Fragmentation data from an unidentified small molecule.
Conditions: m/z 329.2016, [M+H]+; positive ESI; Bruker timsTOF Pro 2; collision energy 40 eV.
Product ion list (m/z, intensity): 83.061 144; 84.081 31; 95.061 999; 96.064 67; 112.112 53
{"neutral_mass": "328.1933", "precursor_ion": "C15H29N4O2S+", "fragments": "112.112 C7H14N+; 95.061 C5H7N2+; 84.081 C5H10N+; 83.061 C4H7N2+", "diagnostic_ions": "84.081 = tetrahydropyridinium (piperidine type)", "formula": "C15H28N4O2S", "rdbe": "4", "groups": "secondary amine; sulfonamide; piperidine; imidazole", "smiles": "CCC1CN(S(=O)(=O)C(C)C)CCC1NCc1nccn1C"}
